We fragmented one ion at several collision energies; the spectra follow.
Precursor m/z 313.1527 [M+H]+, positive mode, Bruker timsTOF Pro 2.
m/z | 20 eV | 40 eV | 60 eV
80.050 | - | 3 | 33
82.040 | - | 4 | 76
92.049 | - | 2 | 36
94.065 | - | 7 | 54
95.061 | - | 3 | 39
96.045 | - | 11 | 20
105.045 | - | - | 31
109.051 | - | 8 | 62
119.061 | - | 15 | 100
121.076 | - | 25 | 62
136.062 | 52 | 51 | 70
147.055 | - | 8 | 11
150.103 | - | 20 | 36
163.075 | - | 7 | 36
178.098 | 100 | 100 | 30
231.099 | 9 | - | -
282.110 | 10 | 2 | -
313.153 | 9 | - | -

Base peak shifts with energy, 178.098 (C9H12N3O+) first, then 119.061 (C7H7N2+) at the top of the ramp.
FRAGMENTS: 282.110 C13H12N7O+, 178.098 C9H12N3O+, 150.103 C8H12N3+, 147.055 C8H7N2O+, 136.062 C5H6N5+, 121.076 C7H9N2+, 119.061 C7H7N2+, 105.045 C6H5N2+
FORMULA: C14H16N8O
SMILES: CN1C(=O)CC(Nc2nccn3cnnc23)C1c1ccnn1C
